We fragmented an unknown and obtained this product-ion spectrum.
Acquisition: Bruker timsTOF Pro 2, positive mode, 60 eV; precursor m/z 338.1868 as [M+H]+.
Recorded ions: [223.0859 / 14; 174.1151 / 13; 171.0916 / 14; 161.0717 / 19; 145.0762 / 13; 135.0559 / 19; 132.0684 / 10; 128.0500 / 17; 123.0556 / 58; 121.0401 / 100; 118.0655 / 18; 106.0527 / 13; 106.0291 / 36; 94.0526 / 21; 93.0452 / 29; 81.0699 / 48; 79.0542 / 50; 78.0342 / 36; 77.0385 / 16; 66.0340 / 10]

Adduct [M+H]+ -> M = 338.1868 - 1.0073 = 337.1795 Da
Accurate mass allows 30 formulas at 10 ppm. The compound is C20H23N3O2 (+1.5 ppm, 11 rings plus double bonds).
Diagnostic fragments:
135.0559 C7H7N2O+, loss of C13H17NO
123.0556 C6H7N2O+, loss of C14H17NO
121.0401 C6H5N2O+, loss of C14H19NO
106.0291 C6H4NO+, loss of C14H20N2O
94.0526 C5H6N2+, loss of C15H18NO2
93.0452 C5H5N2+, loss of C15H19NO2
81.0699 C6H9+, loss of C14H15N3O2
79.0542 C6H7+, loss of C14H17N3O2
78.0342 C5H4N+, loss of C15H20N2O2
Best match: 2-{[5-(2,3-dihydro-1H-indole-1-carbonyl)pyridin-2-yl]amino}cyclohexan-1-ol (C20H23N3O2), SMILES O=C(c1ccc(NC2CCCCC2O)nc1)N1CCc2ccccc21
